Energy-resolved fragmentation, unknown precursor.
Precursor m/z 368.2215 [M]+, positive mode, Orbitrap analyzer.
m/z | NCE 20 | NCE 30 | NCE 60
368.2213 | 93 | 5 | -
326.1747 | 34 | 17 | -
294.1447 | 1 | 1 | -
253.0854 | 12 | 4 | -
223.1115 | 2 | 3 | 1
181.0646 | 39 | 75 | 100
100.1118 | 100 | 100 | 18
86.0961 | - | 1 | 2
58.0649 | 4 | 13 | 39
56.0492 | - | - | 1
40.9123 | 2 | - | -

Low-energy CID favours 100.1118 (C6H14N+), whereas high-energy CID favours 181.0646 (C13H9O+).
fragments	326.1747 C20H24NO3+; 253.0854 C16H13O3+; 181.0646 C13H9O+; 100.1118 C6H14N+
formula	C23H30NO3+
class	Organoheterocyclic compounds > Benzopyrans > 1-benzopyrans
smiles	CC(C)[N+](C)(CCOC(=O)C1c2ccccc2Oc2ccccc21)C(C)C
name	propantheline
